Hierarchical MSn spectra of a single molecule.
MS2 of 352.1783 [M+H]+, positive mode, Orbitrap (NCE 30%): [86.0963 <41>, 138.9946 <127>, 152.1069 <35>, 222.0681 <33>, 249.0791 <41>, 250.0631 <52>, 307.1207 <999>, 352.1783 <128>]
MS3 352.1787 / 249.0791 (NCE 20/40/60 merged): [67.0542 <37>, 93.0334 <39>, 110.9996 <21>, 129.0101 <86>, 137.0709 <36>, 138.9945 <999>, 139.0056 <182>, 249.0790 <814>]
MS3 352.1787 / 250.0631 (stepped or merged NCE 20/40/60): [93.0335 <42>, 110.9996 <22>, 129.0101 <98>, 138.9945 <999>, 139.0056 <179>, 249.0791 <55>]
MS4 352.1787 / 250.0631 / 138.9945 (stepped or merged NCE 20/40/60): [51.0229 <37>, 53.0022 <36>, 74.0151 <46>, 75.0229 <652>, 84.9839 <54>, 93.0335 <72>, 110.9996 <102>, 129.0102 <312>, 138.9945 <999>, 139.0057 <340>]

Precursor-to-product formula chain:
C18H27ClN3O2+, minus C5H13NO gives C13H14ClN2O+
C18H27ClN3O2+, minus C5H14N2 gives C13H13ClNO2+, minus C6H9NO gives C7H4ClO+
FORMULA	C18H26ClN3O2
SMILES	CN(C)CCCNC(=O)C1CCN(C(=O)c2ccccc2Cl)CC1
